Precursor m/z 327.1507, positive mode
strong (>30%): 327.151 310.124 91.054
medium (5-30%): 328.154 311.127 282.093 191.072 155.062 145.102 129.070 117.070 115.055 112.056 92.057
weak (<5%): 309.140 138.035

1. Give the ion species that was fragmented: [M+H]+
2. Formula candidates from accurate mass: C19H19FN2O2 (+1.1 ppm), C22H18N2O (+4.6 ppm), C13H24ClFN2O4 (+7.9 ppm), C14H17F3N6 (-10.0 ppm); 42 CHNOPSFCl formulas within 10 ppm
3. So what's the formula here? C19H19FN2O2
4. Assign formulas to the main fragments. 310.124 C19H17FNO2+; 155.062 C7H8FN2O+; 145.102 C11H13+; 117.070 C9H9+; 91.054 C7H7+
5. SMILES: NC(=O)c1cc(NC(=O)C2(Cc3ccccc3)CCC2)ccc1F
6. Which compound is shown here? 5-(1-benzylcyclobutaneamido)-2-fluorobenzamide
7. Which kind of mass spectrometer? Bruker timsTOF Pro 2
8. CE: stepped 20/40/60 eV
9. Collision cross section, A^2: 176.1
